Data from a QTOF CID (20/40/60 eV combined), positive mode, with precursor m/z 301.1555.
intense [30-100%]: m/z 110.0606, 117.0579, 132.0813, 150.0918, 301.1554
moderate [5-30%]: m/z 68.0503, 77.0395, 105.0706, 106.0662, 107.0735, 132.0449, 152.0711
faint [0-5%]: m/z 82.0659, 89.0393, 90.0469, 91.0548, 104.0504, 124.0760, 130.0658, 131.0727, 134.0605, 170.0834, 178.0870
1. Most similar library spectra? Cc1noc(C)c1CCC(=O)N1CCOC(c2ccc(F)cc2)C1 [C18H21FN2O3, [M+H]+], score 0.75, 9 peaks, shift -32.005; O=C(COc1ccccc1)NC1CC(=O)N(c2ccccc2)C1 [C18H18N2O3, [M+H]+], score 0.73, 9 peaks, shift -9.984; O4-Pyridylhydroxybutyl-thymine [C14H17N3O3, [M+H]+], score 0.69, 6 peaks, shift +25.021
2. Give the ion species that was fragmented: [M+H]+
3. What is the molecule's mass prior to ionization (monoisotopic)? 300.1474
4. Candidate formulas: C10H20N8OS (+0.5 ppm), C15H25O4P (-2.7 ppm), C17H20N2O3 (+2.8 ppm); 31 CHNOPSFCl formulas within 10 ppm
5. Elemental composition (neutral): C17H20N2O3
6. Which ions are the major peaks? 150.0918 C9H12NO+; 132.0813 C9H10N+; 132.0449 C8H6NO+; 117.0579 C8H7N+; 110.0606 C6H8NO+; 107.0735 C7H9N+; 106.0662 C7H8N+; 68.0503 C4H6N+
7. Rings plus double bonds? 9
8. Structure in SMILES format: Cc1noc(C)c1CCC(=O)N1CCOCc2ccccc21
